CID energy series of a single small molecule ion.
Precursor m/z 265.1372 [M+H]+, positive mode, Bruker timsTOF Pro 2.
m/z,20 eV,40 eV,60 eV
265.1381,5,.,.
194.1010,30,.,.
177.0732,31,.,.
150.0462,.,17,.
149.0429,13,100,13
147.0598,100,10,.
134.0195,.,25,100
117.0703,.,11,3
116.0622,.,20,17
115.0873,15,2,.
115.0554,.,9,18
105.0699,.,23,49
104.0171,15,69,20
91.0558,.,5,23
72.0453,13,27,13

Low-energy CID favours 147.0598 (C5H11N2OS+), whereas high-energy CID favours 134.0195 (C8H6S+).
fragments: 194.1010 C11H16NS+; 177.0732 C11H13S+; 149.0429 C9H9S+; 147.0598 C5H11N2OS+; 134.0195 C8H6S+; 117.0703 C9H9+; 116.0622 C9H8+; 115.0873 C5H11N2O+
formula: C14H20N2OS
smiles: C1(c2ccccc2)C(C)SCCN1C(=O)C(C)N
name: (2R)-2-amino-1-(2-methyl-3-phenylthiomorpholin-4-yl)propan-1-one
